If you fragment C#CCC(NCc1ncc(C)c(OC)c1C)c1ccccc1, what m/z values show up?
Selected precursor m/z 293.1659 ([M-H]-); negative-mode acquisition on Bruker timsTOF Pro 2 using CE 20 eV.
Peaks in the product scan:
Faint [up to 5%] at m/z 291.149, 174.092.
Moderate [5 to 30%] at m/z 122.061, 165.103.
Intense [over 30%] at m/z 293.166, 135.069.
Collision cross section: 197.6
